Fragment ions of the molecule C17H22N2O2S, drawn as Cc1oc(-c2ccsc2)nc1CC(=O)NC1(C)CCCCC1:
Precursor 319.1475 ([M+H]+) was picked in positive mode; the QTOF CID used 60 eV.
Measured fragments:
110.006 999
110.993 278
178.033 445
206.028 42
